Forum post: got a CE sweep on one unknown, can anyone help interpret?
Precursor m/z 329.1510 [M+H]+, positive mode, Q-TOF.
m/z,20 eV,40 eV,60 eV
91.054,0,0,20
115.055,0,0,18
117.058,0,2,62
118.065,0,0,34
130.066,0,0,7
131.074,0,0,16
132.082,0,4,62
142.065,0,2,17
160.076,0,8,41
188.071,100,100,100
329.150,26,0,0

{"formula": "C18H20N2O4", "smiles": "CN1C(=O)CCc2cc(C(=O)N3C4CCC3C(C(=O)O)C4)ccc21"}
